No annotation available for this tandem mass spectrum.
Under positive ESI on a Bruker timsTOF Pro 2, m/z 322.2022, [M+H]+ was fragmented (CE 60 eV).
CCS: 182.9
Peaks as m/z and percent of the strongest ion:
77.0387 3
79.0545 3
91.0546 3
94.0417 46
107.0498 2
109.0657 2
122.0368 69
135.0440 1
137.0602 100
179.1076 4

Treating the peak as [M+H]+ leaves a neutral of 322.2022 - 1.0073 = 321.1949 Da.
For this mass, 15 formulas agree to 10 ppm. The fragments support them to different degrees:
C18H27NO4 +2.8 ppm, 100%
C12H28N5O3P +6.1 ppm, 52%
C11H24FN7O3 +7.7 ppm, 52%
Preferred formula C18H27NO4 -- +2.8 ppm, RDBE 6, strongest fragment support.
Major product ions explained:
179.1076 C11H15O2+, loss of C7H13NO2
137.0602 C8H9O2+, loss of C10H19NO2
122.0368 C7H6O2+, loss of C11H22NO2
94.0417 C6H6O+, loss of C12H22NO3
77.0387 C6H5+, loss of C12H23NO4; phenyl
Here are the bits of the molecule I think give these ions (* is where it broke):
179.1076 *Cc1ccc(OC)c(OCCC)c1
122.0368 *Oc1cc(*)ccc1OC
Formula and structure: C18H27NO4; c1(OCCC)cc(CN2CCOC3(CCOC3)C2)ccc1OC
